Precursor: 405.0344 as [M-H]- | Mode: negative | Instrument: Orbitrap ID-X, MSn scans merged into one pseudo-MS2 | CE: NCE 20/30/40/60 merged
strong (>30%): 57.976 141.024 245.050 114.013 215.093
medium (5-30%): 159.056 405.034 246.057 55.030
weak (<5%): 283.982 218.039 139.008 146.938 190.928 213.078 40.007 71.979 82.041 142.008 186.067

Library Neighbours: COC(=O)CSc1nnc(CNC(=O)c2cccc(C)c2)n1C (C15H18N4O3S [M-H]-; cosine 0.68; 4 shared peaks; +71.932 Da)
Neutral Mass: 406.0422
Candidate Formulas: C18H16Cl2N4OS (-1.3 ppm), C11H19Cl2F3O8 (+1.9 ppm), C16H20ClO6PS (+2.5 ppm), C12H10F3N6O5P (+3.5 ppm); 134 CHNOPSFCl formulas within 5 ppm
Formula: C18H16Cl2N4OS
Fragments: 283.982 C11H8Cl2N3S-, 245.050 C11H9N4OS-, 218.039 C10H8N3OS-, 215.093 C11H11N4O-, 141.024 C4H5N4S-, 139.008 C4H3N4S-, 114.013 C3H4N3S-
Smiles: Cn1c(CNC(=O)c2ccccc2)nnc1SCc1ccc(Cl)c(Cl)c1
